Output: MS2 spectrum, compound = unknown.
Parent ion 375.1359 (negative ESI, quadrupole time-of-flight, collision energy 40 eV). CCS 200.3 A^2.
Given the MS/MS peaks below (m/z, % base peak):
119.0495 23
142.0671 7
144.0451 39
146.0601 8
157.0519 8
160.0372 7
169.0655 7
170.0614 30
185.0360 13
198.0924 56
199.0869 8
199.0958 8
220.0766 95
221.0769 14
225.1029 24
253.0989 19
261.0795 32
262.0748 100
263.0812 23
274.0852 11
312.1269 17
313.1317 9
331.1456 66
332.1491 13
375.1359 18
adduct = [M-H]-
formula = C22H20N2O4
smiles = O=C(O)C1CCN(C(=O)c2ccccc2-c2ncc(-c3ccccc3)o2)CC1
name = 1-[2-(5-phenyl-1,3-oxazol-2-yl)benzoyl]piperidine-4-carboxylic acid
